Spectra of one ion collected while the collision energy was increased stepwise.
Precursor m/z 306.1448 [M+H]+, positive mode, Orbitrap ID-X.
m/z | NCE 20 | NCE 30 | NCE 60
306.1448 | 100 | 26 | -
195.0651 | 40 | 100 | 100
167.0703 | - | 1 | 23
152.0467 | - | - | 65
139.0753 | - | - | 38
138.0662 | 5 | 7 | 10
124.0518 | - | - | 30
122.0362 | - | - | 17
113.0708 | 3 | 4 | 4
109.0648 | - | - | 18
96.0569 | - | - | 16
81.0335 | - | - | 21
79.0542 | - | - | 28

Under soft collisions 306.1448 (C15H20N3O4+) leads; under hard collisions 195.0651 (C10H11O4+) leads.
1. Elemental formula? C15H19N3O4
2. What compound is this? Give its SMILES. COc1cc(C(=O)Nc2cc(C)nn2C)cc(OC)c1OC
